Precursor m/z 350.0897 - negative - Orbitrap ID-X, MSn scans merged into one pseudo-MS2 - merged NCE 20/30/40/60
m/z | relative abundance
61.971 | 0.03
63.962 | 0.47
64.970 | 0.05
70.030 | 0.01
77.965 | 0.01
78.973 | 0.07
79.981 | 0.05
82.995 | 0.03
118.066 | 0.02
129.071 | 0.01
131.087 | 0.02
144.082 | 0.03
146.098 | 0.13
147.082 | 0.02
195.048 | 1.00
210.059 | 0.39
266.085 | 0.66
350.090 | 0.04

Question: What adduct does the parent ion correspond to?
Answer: [M-H]-
Question: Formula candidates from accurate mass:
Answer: C9H15ClFN9O3 (-0.2 ppm), C10H18F4N3O4P (-0.4 ppm), C9H14F5N5O4 (+1.1 ppm), C17H21NO3S2 (+2.0 ppm), C10H19F2NO10 (-2.1 ppm); 45 CHNOPSFCl formulas within 5 ppm
Question: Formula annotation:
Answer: C17H21NO3S2
Question: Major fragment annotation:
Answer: 266.085 C13H16NO3S-, 210.059 C10H12NO2S-, 195.048 C10H11O2S-, 79.981 H2NO2S-, 78.973 HNO2S-, 64.970 HO2S-, 63.962 O2S-, 61.971 NOS-
Question: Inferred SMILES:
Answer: CC(O)(CNS(=O)(=O)c1ccc2c(c1)CCCC2)c1cccs1
